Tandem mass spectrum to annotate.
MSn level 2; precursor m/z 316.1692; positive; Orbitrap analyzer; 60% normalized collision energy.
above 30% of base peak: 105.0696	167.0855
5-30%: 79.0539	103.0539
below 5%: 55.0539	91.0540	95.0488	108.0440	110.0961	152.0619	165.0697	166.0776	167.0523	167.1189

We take [M+H]+, so the intact neutral weighs 316.1692 - 1.0073 = 315.1619 Da.
16 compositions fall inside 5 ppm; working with C22H21NO (-1.2 ppm; RDBE 13).
Given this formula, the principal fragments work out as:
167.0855 C13H11+, loss of C9H11NO
105.0696 C8H9+, loss of C14H13NO
103.0539 C8H7+, loss of C14H15NO
79.0539 C6H7+, loss of C16H15NO
These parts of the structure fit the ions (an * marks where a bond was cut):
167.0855 *Cc1ccc(-c2ccccc2)cc1
105.0696 *C(C)c1ccccc1
103.0539 *C(C)c1ccccc1
Formula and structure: C22H21NO; CC(NC(=O)Cc1ccc(-c2ccccc2)cc1)c1ccccc1
